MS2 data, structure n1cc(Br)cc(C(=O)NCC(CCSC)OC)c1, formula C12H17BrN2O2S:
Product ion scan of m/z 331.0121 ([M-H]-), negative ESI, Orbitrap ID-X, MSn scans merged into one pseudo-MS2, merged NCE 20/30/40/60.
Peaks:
Strong (30-100%): 78.918. Medium (5-30%): 46.995	155.944	283.007	331.010. Weak (0-5%): 250.981.
